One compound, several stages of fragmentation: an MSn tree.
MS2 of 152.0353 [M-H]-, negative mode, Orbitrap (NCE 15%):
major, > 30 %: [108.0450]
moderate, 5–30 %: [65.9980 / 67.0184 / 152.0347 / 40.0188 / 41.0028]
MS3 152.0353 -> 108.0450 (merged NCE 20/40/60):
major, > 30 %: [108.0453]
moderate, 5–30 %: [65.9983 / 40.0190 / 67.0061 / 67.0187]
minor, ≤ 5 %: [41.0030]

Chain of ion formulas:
C7H6NO3- -(CO2)-> C6H6NO-
formula	C7H7NO3
smiles	O=C(O)c1cnoc1C1CC1
